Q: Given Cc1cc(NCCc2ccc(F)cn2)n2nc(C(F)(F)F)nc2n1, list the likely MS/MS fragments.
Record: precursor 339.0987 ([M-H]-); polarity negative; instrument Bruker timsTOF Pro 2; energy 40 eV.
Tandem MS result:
over 30%: m/z 110.0404 [C6H5FN-] 151.0236 160.0629 [C7H6N5-] 216.0502 [C7H5F3N5-]
5 to 30%: m/z 133.0520 [C6H5N4-] 188.0322 215.0415 229.0578
up to 5%: m/z 175.0225 201.0400 [C7H4F3N4-] 339.0991 [C14H11F4N6-]
